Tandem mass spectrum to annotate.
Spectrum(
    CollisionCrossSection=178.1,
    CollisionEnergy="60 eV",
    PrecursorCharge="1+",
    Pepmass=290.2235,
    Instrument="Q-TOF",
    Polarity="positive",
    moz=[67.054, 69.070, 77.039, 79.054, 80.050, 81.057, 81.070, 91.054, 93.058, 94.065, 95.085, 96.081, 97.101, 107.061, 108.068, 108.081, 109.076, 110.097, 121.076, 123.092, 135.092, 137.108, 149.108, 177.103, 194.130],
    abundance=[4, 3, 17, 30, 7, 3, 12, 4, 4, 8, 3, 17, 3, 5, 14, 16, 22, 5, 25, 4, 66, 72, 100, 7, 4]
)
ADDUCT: [M+H]+
FORMULA: C17H27N3O
SMILES: Cc1nc2c(n1CC(=O)NCC1CCCCC1)CCCC2
NAME: N-(cyclohexylmethyl)-2-(2-methyl-4,5,6,7-tetrahydro-1H-1,3-benzodiazol-1-yl)acetamide
